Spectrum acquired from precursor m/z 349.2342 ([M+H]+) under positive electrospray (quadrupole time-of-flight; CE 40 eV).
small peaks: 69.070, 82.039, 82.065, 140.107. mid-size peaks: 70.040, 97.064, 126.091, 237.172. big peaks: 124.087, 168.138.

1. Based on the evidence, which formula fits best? C17H28N6O2
2. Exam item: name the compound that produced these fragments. [(oxan-4-yl)[3-(propan-2-yl)-1,2,4-oxadiazol-5-yl]methyl][4-(1H-1,2,4-triazol-1-yl)butan-2-yl]amine
3. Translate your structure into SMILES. C(C)(CCn1cncn1)NC(c1nc(C(C)C)no1)C1CCOCC1
